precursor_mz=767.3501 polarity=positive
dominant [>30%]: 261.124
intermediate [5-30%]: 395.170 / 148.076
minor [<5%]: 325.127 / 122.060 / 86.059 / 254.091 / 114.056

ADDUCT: [2M+Na]+
NEUTRAL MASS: 372.1798
FORMULA: C19H24N4O4
SMILES: n1c(CN2CC(C(=O)N3CCOCC3)Oc3ccccc32)noc1CCC
INSTRUMENT: Bruker timsTOF Pro 2
COLLISION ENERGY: 60 eV
CCS: 261.1
